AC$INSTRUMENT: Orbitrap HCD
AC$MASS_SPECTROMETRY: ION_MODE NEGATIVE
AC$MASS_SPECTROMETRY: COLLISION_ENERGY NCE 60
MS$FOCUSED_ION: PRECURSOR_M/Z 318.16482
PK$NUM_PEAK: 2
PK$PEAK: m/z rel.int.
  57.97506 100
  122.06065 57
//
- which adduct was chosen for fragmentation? [M-H]-
- Exact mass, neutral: 319.1718
- Candidate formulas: C17H25N3OS (+0.8 ppm), C15H27FNO3P (+2.6 ppm), C16H30ClNOS (-4.9 ppm); 12 CHNOPSFCl formulas within 5 ppm
- what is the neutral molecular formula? C17H25N3OS
- Peak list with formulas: 122.06065 C7H8NO-, 57.97506 CNS-
- Determine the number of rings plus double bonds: 7
- Top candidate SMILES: N(C(=S)N1CCN(c2cccc(OC)c2)CC1)C1CCCC1
- Proposed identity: N-cyclopentyl-4-(3-methoxyphenyl)piperazine-1-carbothioamide
